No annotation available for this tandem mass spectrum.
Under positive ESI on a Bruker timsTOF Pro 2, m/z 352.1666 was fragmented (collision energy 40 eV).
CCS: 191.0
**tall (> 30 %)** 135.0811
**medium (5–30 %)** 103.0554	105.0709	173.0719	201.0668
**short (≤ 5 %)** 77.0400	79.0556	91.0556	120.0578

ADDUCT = [M+H]+
FORMULA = C20H21N3O3
SMILES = COc1ccc(C(C)NC(=O)CCc2nc3ccccc3c(=O)[nH]2)cc1
